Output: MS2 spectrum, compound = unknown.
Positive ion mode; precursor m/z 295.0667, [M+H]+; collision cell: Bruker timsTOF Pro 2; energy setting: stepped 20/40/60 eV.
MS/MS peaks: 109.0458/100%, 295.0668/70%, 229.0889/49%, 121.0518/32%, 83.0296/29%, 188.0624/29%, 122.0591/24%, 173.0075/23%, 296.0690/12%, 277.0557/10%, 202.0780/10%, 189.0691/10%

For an [M+H]+ ion, the uncharged species has mass 295.0667 - 1.0073 = 294.0594 Da.
Mass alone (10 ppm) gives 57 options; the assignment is C12H11FN4O2S, error +2.5 ppm, RDBE 9.
How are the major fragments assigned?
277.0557 C12H10FN4OS+, loss of water (H2O)
173.0075 C7H6FO2S+, loss of C5H6N4
109.0458 C7H6F+, loss of C5H6N4O2S; fluorobenzyl
Product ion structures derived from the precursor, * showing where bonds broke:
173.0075 *S(=O)(=O)c1ccc(C)c(F)c1
109.0458 *c1ccc(C)c(F)c1
Taken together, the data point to c1(C)n[nH]c(NS(=O)(=O)c2ccc(C)c(F)c2)c1C#N (C12H11FN4O2S).
